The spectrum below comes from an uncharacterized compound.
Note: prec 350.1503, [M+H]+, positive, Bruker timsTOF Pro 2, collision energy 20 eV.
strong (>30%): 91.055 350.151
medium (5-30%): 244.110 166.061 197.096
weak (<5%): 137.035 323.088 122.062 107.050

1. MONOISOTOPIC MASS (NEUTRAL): 349.1426
2. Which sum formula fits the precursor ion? C20H20N3O3+
3. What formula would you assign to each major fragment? 244.110 C13H14N3O2+; 166.061 C7H8N3O2+; 91.055 C7H7+
4. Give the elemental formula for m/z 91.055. C7H7+
5. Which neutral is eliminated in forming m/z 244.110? C7H6O
6. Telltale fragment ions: 91.055 = benzyl/tropylium
7. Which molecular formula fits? C20H19N3O3
8. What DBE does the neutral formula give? 13
9. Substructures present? amide, benzene ring
10. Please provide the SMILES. Cn1nc(C(=O)NCc2ccc(OCc3ccccc3)cc2)ccc1=O
11. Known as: N-{[4-(benzyloxy)phenyl]methyl}-1-methyl-6-oxo-1,6-dihydropyridazine-3-carboxamide
